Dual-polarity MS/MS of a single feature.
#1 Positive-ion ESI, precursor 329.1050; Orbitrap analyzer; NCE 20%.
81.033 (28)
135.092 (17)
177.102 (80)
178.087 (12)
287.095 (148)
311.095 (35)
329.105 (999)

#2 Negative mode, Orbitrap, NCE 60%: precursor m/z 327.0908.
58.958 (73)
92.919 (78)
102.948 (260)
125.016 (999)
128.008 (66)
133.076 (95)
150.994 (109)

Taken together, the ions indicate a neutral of 328.0977 from 329.1050 as [M+H]+, 328.0981 from 327.0908 as [M-H]-.
1. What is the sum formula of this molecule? C18H17ClN2O2
2. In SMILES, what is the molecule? CC(=O)N1CCc2ccc(NC(=O)Cc3ccc(Cl)cc3)cc21
